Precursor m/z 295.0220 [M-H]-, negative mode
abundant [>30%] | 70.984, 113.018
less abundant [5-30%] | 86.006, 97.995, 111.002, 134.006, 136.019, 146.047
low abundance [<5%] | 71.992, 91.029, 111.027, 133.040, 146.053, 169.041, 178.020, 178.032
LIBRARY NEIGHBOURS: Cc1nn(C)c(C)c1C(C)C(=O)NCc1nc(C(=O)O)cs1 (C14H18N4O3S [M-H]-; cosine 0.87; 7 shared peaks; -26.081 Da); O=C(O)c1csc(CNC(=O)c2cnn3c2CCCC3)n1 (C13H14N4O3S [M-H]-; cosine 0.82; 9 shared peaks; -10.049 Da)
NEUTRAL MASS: 296.0289
FORMULA: C12H12N2O3S2
FRAGMENTS: 134.006 C7H4NS-, 113.018 C4H5N2S-, 111.027 C6H7S-, 111.002 C4H3N2S-, 86.006 C3H4NS-
SMILES: Cc1cc(C(=O)NCc2nc(C(=O)O)cs2)c(C)s1
INSTRUMENT: Bruker timsTOF Pro 2
COLLISION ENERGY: 60 eV
CCS: 173.0
